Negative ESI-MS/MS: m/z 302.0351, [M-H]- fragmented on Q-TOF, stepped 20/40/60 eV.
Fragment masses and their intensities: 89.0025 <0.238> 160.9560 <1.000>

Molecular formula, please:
C13H15Cl2NO3
Total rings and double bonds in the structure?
6
Functional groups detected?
carboxylic acid; tertiary amine; benzene ring; pyrrolidine; aryl chloride
State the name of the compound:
3-[3-(3,4-dichlorophenoxy)pyrrolidin-1-yl]propanoic acid
Structure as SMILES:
c1(Cl)cc(OC2CCN(CCC(=O)O)C2)ccc1Cl
